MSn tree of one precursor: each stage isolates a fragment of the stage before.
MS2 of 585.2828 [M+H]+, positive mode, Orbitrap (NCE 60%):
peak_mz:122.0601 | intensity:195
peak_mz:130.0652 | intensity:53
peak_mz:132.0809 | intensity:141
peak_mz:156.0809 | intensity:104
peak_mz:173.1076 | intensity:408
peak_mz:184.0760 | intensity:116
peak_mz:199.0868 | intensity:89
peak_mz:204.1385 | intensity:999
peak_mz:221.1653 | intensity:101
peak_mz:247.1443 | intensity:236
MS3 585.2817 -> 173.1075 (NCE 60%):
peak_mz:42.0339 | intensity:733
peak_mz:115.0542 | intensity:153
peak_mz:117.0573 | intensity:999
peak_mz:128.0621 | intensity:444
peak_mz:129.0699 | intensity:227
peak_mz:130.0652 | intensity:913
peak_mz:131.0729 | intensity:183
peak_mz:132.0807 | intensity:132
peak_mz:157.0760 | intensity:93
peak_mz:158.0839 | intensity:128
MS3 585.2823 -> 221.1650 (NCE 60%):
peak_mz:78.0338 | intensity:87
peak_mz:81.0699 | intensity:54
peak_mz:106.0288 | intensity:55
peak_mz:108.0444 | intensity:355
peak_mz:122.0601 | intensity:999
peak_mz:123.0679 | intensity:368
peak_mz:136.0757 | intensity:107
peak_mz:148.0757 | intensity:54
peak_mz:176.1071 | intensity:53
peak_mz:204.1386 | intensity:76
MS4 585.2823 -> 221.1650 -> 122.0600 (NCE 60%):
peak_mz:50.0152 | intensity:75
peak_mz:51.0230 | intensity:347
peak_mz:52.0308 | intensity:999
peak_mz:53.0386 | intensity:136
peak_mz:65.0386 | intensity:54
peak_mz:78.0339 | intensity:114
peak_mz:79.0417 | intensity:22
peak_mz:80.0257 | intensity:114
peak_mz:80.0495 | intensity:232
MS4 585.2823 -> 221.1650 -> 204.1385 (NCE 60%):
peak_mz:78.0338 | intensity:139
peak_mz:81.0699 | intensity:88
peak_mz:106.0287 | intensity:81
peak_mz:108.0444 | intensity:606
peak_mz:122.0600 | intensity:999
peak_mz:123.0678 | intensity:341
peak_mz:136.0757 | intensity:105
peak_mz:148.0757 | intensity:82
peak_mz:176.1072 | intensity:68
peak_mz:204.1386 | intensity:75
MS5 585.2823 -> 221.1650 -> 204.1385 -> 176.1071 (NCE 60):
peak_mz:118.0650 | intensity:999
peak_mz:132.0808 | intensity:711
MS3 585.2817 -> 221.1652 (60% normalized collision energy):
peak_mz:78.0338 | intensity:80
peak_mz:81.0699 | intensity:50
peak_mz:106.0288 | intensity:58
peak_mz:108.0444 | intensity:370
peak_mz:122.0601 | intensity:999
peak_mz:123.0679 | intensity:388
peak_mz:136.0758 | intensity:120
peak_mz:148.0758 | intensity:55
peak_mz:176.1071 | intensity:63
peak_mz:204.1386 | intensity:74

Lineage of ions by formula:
C32H37N6O5+ -(C21H24N4O5)-> C11H13N2+
C32H37N6O5+ -(C19H16N4O4)-> C13H21N2O+ -(C6H13N)-> C7H8NO+
C32H37N6O5+ -(C19H16N4O4)-> C13H21N2O+ -(H3N)-> C13H18NO+ -(C2H4)-> C11H14NO+
1. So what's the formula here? C32H36N6O5
2. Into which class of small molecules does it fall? Organic acids and derivatives > Carboxylic acids and derivatives > Amino acids, peptides, and analogues
3. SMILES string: COc1ccc(C2(CNC(=O)C(C)(Cc3c[nH]c4ccccc34)NC(=O)Nc3ccc([N+](=O)[O-])cc3)CCCCC2)nc1
